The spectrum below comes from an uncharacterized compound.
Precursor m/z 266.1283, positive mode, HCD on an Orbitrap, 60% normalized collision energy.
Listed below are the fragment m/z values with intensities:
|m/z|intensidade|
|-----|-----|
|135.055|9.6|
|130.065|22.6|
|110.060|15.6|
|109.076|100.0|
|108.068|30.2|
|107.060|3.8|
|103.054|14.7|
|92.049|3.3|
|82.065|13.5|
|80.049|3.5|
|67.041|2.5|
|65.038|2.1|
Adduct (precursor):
[M+H]+
What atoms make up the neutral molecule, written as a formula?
C16H15N3O
Assigned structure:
Cc1ccncc1NC(=O)C(C)c1cccc(C#N)c1
